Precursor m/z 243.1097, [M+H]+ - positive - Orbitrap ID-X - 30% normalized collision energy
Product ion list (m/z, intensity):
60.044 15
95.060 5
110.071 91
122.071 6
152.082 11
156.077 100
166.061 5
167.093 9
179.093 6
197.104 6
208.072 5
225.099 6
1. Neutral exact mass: 242.1015
2. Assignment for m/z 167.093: C7H11N4O+
3. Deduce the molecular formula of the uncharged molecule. C9H14N4O4
4. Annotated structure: NC(CO)C(=O)NC(Cc1cnc[nH]1)C(=O)O
5. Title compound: Ser-His
